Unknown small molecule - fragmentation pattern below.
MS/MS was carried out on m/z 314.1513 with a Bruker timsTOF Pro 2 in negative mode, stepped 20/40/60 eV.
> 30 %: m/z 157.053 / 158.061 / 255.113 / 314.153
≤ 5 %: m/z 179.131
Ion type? [M-H]-
Looking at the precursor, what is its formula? C17H20N3O3-
Give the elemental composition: C17H21N3O3
Annotation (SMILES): OC1(CC(N)=O)CCCN(Cc2cc3ccccc3[nH]c2=O)C1
Name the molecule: 2-{3-hydroxy-1-[(2-oxo-1,2-dihydroquinolin-3-yl)methyl]piperidin-3-yl}acetamide
